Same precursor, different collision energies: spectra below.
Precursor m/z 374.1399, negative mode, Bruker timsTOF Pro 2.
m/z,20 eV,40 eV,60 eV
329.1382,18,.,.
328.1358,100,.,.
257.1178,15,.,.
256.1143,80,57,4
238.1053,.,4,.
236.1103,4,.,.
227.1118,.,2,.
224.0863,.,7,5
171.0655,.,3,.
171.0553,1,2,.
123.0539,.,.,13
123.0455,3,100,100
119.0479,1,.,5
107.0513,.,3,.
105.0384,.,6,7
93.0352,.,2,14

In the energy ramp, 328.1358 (C19H19FNO3-) starts as the base peak and 123.0455 (C7H7O2-) ends as it.
{"adduct": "[M+HCOO]-", "fragments": "328.1358 C19H19FNO3-; 256.1143 C16H15FNO-; 123.0455 C7H7O2-", "formula": "C19H20FNO3", "smiles": "CC(Oc1cccc(CO)c1)C(=O)NC1(c2ccc(F)cc2)CC1", "name": "N-[1-(4-fluorophenyl)cyclopropyl]-2-[3-(hydroxymethyl)phenoxy]propanamide"}
